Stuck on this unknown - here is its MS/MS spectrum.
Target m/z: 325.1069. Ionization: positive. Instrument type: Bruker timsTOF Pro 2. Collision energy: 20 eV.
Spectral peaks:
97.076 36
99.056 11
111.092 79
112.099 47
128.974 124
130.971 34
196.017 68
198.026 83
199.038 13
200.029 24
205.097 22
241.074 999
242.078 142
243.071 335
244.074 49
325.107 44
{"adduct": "[M+H]+", "neutral_mass": "324.0989", "fragments": "241.074 C11H14ClN2O2+; 196.017 C9H7ClNO2+; 128.974 C5H2ClO2+; 112.099 C6H12N2+; 111.092 C6H11N2+", "formula": "C14H17ClN4O3", "smiles": "Cc1nc(CN(C)C2CCN(C(=O)c3ccoc3Cl)C2)no1"}
